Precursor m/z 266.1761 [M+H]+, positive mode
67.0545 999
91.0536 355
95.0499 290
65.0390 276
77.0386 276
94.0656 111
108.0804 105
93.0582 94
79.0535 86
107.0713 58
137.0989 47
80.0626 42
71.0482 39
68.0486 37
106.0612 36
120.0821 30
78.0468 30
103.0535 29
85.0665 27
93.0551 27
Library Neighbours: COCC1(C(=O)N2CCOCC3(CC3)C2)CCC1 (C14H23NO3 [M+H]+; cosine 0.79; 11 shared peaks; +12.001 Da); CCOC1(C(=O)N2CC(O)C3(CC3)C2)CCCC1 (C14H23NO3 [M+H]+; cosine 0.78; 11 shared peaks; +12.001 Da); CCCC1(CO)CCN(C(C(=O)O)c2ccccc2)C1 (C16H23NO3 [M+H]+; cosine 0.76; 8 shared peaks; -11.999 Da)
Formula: C15H23NO3
Precursor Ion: C15H24NO3+
Fragments: 95.0499 C6H7O+; 91.0536 C7H7+; 67.0545 C5H7+
Smiles: C1(C2N(C(=O)C3CCCOC3)CC23CCCO3)CC1
Instrument: Bruker timsTOF Pro 2
Collision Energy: 60 eV
Ccs: 158.7
